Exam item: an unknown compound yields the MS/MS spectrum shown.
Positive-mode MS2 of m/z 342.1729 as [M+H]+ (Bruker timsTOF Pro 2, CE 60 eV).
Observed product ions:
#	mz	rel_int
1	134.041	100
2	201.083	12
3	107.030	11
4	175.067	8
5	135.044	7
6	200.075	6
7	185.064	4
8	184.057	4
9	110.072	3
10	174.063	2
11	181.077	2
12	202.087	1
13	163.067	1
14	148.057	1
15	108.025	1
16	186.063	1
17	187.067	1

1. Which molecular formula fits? C18H20FN5O
2. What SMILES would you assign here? COC1CC(c2nc(C3CC3)n[nH]2)N(Cc2ccc(F)cc2C#N)C1
